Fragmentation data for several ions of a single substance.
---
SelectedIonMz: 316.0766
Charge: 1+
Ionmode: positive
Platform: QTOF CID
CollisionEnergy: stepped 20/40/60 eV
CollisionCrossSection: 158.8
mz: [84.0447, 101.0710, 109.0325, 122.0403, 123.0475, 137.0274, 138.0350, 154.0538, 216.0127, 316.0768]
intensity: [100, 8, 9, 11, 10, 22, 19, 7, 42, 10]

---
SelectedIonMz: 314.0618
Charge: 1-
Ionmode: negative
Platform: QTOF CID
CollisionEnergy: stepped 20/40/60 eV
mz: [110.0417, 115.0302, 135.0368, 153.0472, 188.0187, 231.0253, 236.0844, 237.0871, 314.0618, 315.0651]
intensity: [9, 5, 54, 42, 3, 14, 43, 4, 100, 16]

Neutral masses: 315.0693 from 316.0766 as [M+H]+; 315.0691 from 314.0618 as [M-H]-.
Which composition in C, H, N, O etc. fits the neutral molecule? C12H14FN3O4S
Assigned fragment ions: from the [M-H]- precursor, 236.0844 C11H11FN3O2-; 231.0253 C8H8FN2O3S-; 153.0472 C7H6FN2O-; 135.0368 C7H4FN2-; 110.0417 C6H5FN-
Top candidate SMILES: CS(=O)(=O)Nc1ccc(F)cc1C(=O)NC1CNC(=O)C1
